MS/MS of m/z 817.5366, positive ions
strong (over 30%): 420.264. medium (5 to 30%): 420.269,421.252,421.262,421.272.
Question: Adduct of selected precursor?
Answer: [2M+Na]+
Question: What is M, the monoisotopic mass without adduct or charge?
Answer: 397.2729
Question: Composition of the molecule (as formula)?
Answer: C24H35N3O2
Question: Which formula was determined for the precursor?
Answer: C48H70N6NaO4+
Question: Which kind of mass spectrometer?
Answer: Bruker timsTOF Pro 2
Question: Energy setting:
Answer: 20 eV
Question: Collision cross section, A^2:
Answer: 290.5
